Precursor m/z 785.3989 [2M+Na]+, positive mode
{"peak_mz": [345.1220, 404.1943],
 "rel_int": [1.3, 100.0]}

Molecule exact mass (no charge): 381.2052. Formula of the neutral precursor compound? C22H27N3O3. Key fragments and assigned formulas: 404.1943 C22H27N3NaO3+. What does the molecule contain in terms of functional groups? amide, urea, benzene ring. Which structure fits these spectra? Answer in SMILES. CCCNC(=O)Nc1cccc(OCC(=O)NC2CCCc3ccccc32)c1. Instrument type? Bruker timsTOF Pro 2. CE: 20/40/60 eV combined. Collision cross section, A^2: 274.6.
